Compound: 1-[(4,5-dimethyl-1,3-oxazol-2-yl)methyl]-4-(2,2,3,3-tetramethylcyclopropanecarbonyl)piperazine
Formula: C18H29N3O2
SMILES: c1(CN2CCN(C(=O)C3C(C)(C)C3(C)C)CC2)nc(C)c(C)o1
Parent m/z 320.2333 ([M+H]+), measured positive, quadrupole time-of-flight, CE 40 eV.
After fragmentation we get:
≤ 5 %: [83.0861]
5–30 %: [87.0922,97.1018,196.1451]
> 30 %: [99.0921,110.0610,125.0969]
Ion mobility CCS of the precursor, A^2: 179.8
